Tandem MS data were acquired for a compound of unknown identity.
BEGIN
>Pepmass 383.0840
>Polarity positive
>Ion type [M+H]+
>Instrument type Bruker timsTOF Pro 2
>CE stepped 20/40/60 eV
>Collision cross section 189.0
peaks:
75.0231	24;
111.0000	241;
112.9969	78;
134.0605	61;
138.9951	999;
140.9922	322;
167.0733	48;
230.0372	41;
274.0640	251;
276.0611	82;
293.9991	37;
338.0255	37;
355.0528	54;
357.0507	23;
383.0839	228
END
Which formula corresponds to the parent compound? C17H19ClN2O4S
Any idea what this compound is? 2-chloro-N-[3-(dimethylsulfamoyl)-4-ethoxyphenyl]benzamide
Proposed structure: CCOc1ccc(NC(=O)c2ccccc2Cl)cc1S(=O)(=O)N(C)C
